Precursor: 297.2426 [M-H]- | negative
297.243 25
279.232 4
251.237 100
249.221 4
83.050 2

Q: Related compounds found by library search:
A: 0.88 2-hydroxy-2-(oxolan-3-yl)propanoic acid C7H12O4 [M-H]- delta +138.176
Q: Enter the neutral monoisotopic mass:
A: 298.2508
Q: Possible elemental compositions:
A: C18H34O3 (-3.1 ppm)
Q: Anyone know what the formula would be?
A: C18H34O3
Q: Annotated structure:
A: CCCCCCCCC=CCCCCCCC(O)C(=O)O
Q: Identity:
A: 2-hydroxyoleic acid
Q: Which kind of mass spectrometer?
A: Orbitrap ID-X
Q: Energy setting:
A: 45% (normalized)
